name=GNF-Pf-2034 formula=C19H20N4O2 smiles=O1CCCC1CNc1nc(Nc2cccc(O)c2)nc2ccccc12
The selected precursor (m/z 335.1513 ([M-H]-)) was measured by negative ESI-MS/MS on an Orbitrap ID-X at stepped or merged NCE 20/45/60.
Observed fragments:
+++ over 30% at m/z 133.0398, 251.0921 [C14H11N4O-], 335.1499 [C19H19N4O2-].
++ 5 to 30% at m/z 108.0446 [C6H6NO-], 117.0450, 142.0400 [C8H4N3-].
+ up to 5% at m/z 41.9979, 92.0134, 209.0708 [C13H9N2O-].
